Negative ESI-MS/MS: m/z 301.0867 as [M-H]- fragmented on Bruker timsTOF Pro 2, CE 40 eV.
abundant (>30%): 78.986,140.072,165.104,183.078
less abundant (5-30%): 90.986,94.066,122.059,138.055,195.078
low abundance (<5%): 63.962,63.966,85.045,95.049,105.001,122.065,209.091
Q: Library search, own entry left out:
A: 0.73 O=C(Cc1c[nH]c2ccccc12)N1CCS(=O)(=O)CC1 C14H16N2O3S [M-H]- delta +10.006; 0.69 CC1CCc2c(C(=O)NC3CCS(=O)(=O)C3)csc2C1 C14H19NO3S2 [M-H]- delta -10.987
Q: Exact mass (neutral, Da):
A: 302.0936
Q: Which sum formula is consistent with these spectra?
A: C12H18N2O5S
Q: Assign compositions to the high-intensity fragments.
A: 195.078 C9H11N2O3-; 183.078 C8H11N2O3-; 165.104 C9H13N2O-; 140.072 C7H10NO2-; 138.055 C7H8NO2-; 94.066 C6H8N-; 90.986 C2H3O2S-; 78.986 CH3O2S-
Q: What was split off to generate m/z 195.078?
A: C3H6O2S
Q: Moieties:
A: carboxylic acid; sulfone; urea; piperidine
Q: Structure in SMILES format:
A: O=C(O)C1C2CCN(C(=O)N3CCS(=O)(=O)CC3)CC21
